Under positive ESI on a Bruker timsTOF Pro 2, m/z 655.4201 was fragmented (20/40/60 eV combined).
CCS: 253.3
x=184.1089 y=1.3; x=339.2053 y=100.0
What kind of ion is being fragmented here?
[2M+Na]+
What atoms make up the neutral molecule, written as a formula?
C19H28N2O2
Determine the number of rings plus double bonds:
7
Annotated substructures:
alcohol; urea; benzene ring
Proposed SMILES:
CN(CC1(c2ccccc2)CC1)C(=O)NC1CCCC1CCO
Compound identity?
1-[2-(2-hydroxyethyl)cyclopentyl]-3-methyl-3-[(1-phenylcyclopropyl)methyl]urea
